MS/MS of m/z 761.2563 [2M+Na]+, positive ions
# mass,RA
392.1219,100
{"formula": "C19H19N3O5", "instrument": "Bruker timsTOF Pro 2", "collision_energy": "20 eV", "ccs": "265.6"}
